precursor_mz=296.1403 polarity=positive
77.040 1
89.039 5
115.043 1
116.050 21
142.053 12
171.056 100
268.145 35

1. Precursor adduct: [M+H-NH3]+
2. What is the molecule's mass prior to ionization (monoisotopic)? 312.1586
3. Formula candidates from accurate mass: C17H20N4O2 (+3.0 ppm), C14H24ClF3N2 (+5.0 ppm), C9H24N6O4S (+5.1 ppm), C14H24N4O2S (-7.8 ppm); 31 CHNOPSFCl formulas within 10 ppm
4. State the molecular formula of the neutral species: C17H20N4O2
5. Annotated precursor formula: C17H18N3O2+
6. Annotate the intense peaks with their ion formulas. 268.145 C16H18N3O+, 171.056 C10H7N2O+, 142.053 C9H6N2+
7. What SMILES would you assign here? NC(=O)C1(NC(=O)c2ccn(-c3ccccc3)n2)CCCCC1
8. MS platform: Bruker timsTOF Pro 2
9. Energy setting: 20/40/60 eV combined
10. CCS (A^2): 175.9
